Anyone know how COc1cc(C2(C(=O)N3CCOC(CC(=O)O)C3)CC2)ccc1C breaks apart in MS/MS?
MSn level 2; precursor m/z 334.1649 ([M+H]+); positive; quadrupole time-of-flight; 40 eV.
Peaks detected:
strong (>30%): 105.071 146.073 161.097
medium (5-30%): 91.055 121.065 129.070 130.077 131.050 131.086 133.102
Collision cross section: 177.8
